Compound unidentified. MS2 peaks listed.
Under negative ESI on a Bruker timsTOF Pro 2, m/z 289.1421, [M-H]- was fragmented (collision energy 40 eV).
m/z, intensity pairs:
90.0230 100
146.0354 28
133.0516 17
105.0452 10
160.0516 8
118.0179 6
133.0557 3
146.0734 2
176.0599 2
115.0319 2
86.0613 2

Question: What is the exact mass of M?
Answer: 290.1491
Question: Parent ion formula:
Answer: C13H17N6O2-
Question: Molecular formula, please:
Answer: C13H18N6O2
Question: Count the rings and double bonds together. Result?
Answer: 8
Question: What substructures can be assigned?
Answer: amide; pyridine
Question: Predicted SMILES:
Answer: C(=O)(NCCNC(=O)C(C)C)c1cnc2c(c1)nnn2C
Question: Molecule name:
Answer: 2-methyl-N-[2-({3-methyl-3H-[1,2,3]triazolo[4,5-b]pyridin-6-yl}formamido)ethyl]propanamide
